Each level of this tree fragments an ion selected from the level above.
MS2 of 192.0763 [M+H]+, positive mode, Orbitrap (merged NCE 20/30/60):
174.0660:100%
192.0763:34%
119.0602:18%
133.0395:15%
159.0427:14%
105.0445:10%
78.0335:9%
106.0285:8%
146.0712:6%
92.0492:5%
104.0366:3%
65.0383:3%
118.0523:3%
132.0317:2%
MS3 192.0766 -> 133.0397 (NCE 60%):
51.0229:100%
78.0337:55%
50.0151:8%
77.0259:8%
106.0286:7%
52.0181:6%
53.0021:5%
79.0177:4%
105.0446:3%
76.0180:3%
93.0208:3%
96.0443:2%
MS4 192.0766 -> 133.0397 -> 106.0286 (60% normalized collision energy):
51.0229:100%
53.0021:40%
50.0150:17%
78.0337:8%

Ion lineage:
C9H10N3O2+ -(C2H5NO)-> C7H5N2O+ -(CHN)-> C6H4NO+
Question: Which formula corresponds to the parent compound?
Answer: C9H9N3O2
Question: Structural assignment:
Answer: Cn1cc(-c2c[nH]cc2C(=O)O)cn1
Question: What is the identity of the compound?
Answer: 4-(1-methyl-1H-pyrazol-4-yl)-1H-pyrrole-3-carboxylic acid
